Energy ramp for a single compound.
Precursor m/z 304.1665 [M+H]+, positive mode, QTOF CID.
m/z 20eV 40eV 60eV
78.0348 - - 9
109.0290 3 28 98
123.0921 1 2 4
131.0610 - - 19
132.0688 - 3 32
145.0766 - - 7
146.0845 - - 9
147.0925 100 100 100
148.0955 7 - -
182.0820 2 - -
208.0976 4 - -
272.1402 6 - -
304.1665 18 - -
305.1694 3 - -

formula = C16H21N3O3
smiles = COC1CC(c2nc(C)c(C)[nH]2)N(C(=O)c2ccc(C)o2)C1
